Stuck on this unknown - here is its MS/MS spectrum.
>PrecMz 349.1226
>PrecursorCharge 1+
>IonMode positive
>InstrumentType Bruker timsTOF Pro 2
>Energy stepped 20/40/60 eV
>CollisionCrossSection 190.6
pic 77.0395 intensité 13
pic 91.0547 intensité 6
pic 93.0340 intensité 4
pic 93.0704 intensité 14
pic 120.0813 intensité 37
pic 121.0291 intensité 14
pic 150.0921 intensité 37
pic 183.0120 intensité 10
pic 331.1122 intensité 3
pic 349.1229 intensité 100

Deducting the [M+H]+ adduct from the precursor gives 349.1226 - 1.0073 = 348.1153 Da.
Of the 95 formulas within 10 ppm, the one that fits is C17H20N2O4S (+2.7 ppm, RDBE 9).
Peak-by-peak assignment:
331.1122 C17H19N2O3S+, loss of water (H2O)
183.0120 C8H7O3S+, loss of C9H14N2O
150.0921 C9H12NO+, loss of C8H9NO3S
120.0813 C8H10N+, loss of C9H11NO4S
91.0547 C7H7+, loss of C10H14N2O4S
77.0395 C6H5+, loss of C11H16N2O4S; phenyl
Pieces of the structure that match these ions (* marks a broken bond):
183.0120 *C(=O)c1ccc(S(C)(=O)=O)cc1
150.0921 *Cc1ncc(C)c(OC)c1C
120.0813 *Cc1ncc(C)c(*)c1C
77.0395 *c1ccc(*)cc1
Identified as 4-methanesulfonyl-N-[(4-methoxy-3,5-dimethylpyridin-2-yl)methyl]benzamide (C17H20N2O4S); SMILES: COc1c(C)cnc(CNC(=O)c2ccc(S(C)(=O)=O)cc2)c1C
